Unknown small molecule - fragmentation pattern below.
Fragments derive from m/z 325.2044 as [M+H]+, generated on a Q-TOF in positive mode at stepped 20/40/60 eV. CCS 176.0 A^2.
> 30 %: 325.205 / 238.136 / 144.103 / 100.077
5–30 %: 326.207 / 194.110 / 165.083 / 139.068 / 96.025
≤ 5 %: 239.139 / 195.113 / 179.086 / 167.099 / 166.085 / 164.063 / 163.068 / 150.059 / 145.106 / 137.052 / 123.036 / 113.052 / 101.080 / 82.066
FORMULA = C16H25FN4O2
SMILES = OC(CN1CCOCC1)CN1CCN(c2ccc(F)cn2)CC1
NAME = 1-[4-(5-fluoropyridin-2-yl)piperazin-1-yl]-3-(morpholin-4-yl)propan-2-ol
